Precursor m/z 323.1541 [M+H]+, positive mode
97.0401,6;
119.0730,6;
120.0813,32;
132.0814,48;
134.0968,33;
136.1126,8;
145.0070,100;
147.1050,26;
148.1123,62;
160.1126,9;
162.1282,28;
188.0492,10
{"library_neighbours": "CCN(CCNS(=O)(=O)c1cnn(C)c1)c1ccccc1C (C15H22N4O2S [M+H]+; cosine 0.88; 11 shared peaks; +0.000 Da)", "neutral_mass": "322.1463", "formula": "C15H22N4O2S", "fragments": "148.1123 C10H14N+, 145.0070 C4H5N2O2S+, 132.0814 C9H10N+", "smiles": "CCN(CCNS(=O)(=O)c1cnn(C)c1)c1cccc(C)c1", "instrument": "Bruker timsTOF Pro 2", "collision_energy": "40 eV", "ccs": "175.7"}
